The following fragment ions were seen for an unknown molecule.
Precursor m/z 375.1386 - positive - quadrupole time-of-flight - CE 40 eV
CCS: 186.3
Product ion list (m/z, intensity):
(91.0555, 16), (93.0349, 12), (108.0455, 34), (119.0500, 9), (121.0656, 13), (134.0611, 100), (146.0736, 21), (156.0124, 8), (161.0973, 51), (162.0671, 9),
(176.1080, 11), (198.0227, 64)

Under [M+H]+, neutral M equals 375.1386 - 1.0073 = 374.1313 Da.
10 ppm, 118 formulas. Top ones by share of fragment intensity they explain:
C14H17F3N6O3 -0.3 ppm, 100%
C15H22N2O9 -3.2 ppm, 100%
C19H22N2O4S +3.5 ppm, 100%
Explained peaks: C19H22N2O4S ties C15H22N2O9. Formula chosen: C19H22N2O4S (+3.5 ppm, RDBE 10).
My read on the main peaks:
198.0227 C8H8NO3S+, loss of C11H15NO
161.0973 C11H13O+, loss of C8H10N2O3S
146.0736 C10H10O+, loss of C9H13N2O3S
134.0611 C8H8NO+, loss of C11H15NO3S
91.0555 C7H7+, loss of C12H16N2O4S; benzyl/tropylium
Final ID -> COc1ccccc1C1CCN(S(=O)(=O)c2ccc(NC(C)=O)cc2)C1 | C19H22N2O4S
